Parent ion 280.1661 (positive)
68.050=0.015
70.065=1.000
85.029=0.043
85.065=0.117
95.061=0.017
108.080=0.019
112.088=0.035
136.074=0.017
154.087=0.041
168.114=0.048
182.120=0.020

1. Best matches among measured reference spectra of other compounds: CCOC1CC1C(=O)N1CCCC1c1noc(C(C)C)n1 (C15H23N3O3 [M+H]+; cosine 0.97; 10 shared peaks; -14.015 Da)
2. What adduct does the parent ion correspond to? [M+H]+
3. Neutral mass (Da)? 279.1583
4. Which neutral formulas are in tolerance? C14H21N3O3 (+1.9 ppm), C12H23F2N3S (+2.7 ppm), C13H26ClNO3 (-4.6 ppm), C14H24ClF2N (+8.2 ppm); 10 CHNOPSFCl formulas within 10 ppm
5. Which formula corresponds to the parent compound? C14H21N3O3
6. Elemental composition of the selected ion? C14H22N3O3+
7. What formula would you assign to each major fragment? 168.114 C8H14N3O+; 154.087 C8H12NO2+; 112.088 C5H10N3+; 85.065 C5H9O+; 85.029 C4H5O2+; 70.065 C4H8N+
8. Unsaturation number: 6
9. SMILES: CCOC1CC1C(=O)N1CCCC1c1noc(CC)n1
10. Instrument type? Bruker timsTOF Pro 2
11. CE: 40 eV
12. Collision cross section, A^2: 164.7
